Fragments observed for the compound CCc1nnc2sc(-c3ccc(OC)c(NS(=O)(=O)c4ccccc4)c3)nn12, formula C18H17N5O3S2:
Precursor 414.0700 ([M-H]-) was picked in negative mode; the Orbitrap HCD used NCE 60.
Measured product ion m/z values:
{"mz_values": [127.020, 207.056, 141.001, 57.975, 208.064, 63.962, 99.014, 130.017],
 "intensity_values": [100, 30, 21, 17, 11, 5, 4, 3],
 "assignment": ["", "", "C6H5O2S-", "", "", "O2S-", "", ""]}
